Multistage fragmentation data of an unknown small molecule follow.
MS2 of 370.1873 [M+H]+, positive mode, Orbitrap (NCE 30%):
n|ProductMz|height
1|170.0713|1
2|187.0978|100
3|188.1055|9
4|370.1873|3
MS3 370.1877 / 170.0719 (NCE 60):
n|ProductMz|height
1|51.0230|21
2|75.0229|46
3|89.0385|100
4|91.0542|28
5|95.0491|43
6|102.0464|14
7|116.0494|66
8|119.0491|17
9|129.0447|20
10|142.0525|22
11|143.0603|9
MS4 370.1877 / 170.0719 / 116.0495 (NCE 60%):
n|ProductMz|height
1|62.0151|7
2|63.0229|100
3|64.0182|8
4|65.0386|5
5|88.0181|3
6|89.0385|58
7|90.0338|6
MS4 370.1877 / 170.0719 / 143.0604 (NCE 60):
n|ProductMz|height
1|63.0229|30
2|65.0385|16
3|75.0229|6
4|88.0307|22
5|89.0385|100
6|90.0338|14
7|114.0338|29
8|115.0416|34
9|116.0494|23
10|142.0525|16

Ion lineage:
C19H24N5O3+, minus C9H16N2O3 gives C10H8N3+, minus C2H2N2 gives C8H6N+
C19H24N5O3+, minus C9H16N2O3 gives C10H8N3+, minus CHN gives C9H7N2+
Q: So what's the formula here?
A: C19H23N5O3
Q: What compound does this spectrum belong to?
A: trimetrexate
Q: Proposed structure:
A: c1c(NCc2ccc3nc(N)nc(N)c3c2C)cc(OC)c(OC)c1OC
